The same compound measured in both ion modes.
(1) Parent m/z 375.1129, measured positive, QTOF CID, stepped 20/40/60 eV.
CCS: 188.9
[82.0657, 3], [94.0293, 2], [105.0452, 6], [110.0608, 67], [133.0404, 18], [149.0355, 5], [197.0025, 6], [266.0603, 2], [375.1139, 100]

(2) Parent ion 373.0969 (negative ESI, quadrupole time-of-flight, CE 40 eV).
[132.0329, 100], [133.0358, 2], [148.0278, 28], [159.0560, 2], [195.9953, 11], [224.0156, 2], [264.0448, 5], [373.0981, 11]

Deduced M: 374.1056 from 375.1129 as [M+H]+, 374.1042 from 373.0969 as [M-H]-.
1. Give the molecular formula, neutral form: C17H18N4O4S
2. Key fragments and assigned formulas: from the [M-H]- precursor, 264.0448 C11H10N3O3S-; 132.0329 C7H4N2O-
3. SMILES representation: Cc1ccc(OC2CCN(S(=O)(=O)c3ccc4[nH]c(=O)[nH]c4c3)C2)cn1
